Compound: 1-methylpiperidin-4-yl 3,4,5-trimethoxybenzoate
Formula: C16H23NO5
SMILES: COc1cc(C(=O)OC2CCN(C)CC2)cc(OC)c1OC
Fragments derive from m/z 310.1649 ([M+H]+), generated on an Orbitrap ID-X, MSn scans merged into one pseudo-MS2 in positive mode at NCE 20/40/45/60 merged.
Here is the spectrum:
mz,intensity,formula
42.0338,2,C2H4N+
44.0494,51,C2H6N+
55.0541,15,C4H7+
70.0649,14,C4H8N+
98.0962,89,C6H12N+
152.0467,3,C8H8O3+
195.0651,12,C10H11O4+
310.1650,100,C16H24NO5+
